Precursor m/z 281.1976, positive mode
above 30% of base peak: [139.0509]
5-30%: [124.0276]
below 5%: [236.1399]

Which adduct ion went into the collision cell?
[M+H]+
Monoisotopic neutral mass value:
280.1899
MolecularFormula:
C14H24N4O2
Which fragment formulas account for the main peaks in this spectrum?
139.0509 C6H7N2O2+, 124.0276 C5H4N2O2+
Elucidated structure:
COc1cc(C(=O)N2CCCC(N(C)C)CC2)nn1C
MS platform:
Bruker timsTOF Pro 2
Collision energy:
40 eV
Collision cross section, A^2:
164.6
